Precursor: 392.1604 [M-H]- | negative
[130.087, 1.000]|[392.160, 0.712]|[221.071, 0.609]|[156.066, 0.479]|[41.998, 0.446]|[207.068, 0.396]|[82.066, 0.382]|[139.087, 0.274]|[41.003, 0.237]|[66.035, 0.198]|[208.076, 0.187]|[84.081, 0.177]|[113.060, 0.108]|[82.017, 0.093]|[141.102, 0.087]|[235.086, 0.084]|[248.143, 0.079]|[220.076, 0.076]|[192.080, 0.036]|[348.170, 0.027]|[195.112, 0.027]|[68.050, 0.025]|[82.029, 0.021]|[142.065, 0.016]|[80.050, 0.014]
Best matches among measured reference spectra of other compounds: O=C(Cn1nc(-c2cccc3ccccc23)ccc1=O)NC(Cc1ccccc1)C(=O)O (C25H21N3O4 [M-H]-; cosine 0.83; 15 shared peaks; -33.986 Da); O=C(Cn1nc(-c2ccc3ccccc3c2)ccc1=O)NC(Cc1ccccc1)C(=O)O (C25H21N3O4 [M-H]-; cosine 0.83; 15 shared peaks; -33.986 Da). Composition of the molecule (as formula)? C22H23N3O4. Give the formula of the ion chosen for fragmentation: C22H22N3O4-. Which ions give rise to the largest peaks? 221.071 C14H9N2O-, 156.066 C7H10NO3-, 130.087 C6H12NO2-, 82.066 C5H8N-, 41.998 CNO-. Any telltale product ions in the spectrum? 41.998 = cyanate. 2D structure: n1c(-c2cccc3ccccc23)ccc(=O)n1CC(=O)NC(CC(C)C)C(=O)O. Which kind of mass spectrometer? Orbitrap ID-X, MSn scans merged into one pseudo-MS2. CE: NCE 20/30/40/60 merged.
